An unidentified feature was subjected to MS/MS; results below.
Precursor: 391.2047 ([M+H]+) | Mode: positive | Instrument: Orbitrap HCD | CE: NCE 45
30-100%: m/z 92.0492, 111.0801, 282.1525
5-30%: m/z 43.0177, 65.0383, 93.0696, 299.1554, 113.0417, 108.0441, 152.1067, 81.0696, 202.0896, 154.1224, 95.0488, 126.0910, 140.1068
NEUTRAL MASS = 390.1977
PRECURSOR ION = C21H31N2O3S+
FORMULA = C21H30N2O3S
SMILES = CC12CC(CN3CCOC4(CCS(=O)(=Nc5ccccc5)CC4)C3)(CO1)C2
